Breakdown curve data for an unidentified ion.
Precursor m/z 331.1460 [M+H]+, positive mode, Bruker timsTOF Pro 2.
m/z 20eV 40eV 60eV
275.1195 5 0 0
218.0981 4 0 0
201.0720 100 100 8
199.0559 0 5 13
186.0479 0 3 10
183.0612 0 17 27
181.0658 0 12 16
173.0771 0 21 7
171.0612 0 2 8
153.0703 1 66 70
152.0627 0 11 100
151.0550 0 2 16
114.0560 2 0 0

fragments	201.0720 C13H10FO+, 199.0559 C13H8FO+, 186.0479 C12H7FO+, 183.0612 C13H8F+, 173.0771 C12H10F+, 153.0703 C12H9+
formula	C18H19FN2O3
smiles	CCC(=O)NCC(=O)NCc1ccccc1Oc1ccccc1F
name	N-[({[2-(2-fluorophenoxy)phenyl]methyl}carbamoyl)methyl]propanamide
